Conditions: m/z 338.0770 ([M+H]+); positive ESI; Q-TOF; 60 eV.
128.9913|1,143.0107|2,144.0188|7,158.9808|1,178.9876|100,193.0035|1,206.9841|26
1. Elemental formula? C14H15ClF3NO3
2. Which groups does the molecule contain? amide; alcohol; methoxy; benzene ring; pyrrolidine; trifluoromethyl; aryl chloride
3. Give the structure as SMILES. COC1CC(CO)N(C(=O)c2ccc(Cl)c(C(F)(F)F)c2)C1
